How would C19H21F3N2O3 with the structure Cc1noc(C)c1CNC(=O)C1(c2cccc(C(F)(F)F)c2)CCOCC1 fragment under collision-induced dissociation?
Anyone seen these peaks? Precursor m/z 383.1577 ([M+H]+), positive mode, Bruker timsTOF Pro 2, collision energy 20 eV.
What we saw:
peak_mz	INTENSITY	ion
98.0604	62.2	C5H8NO+
110.0604	100.0	C6H8NO+
199.0731	2.8	C11H10F3+
229.0839	59.6	C12H12F3O+
272.0887	2.4
274.1050	4.0	C13H15F3NO2+
363.1515	9.7	C19H21F2N2O3+
383.1580	80.7	C19H22F3N2O3+
Collision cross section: 180.0
